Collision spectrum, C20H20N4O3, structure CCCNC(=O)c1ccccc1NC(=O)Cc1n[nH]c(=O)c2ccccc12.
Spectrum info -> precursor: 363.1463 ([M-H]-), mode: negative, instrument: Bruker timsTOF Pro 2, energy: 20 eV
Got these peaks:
     peak        mz abundance
        1   159.056      0.37
        2   177.103      0.27
        3   185.036      0.20
        4   203.082      1.00
        5   363.147      0.12
